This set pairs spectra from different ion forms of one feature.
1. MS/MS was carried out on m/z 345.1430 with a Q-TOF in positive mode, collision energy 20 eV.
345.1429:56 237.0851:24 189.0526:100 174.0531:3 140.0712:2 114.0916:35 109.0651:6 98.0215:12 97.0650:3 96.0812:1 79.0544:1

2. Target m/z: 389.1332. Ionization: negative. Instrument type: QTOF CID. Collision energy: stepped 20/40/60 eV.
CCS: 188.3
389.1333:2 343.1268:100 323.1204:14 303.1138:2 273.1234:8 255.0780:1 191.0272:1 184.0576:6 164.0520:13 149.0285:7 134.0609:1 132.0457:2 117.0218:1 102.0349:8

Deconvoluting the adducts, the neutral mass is 344.1357 from 345.1430 as [M+H]+, 344.1350 from 389.1332 as [M+HCOO]-.
1. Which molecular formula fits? C16H19F3N2O3
2. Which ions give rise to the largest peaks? from the [M+HCOO]- precursor, 343.1268 C16H18F3N2O3-, 323.1204 C16H17F2N2O3-, 273.1234 C15H17N2O3-, 164.0520 C9H7FNO-, 102.0349 C7H4N-
3. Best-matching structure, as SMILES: FC(F)(F)C(NC(=O)NC1CC2CCC1O2)c1ccc(OC)cc1
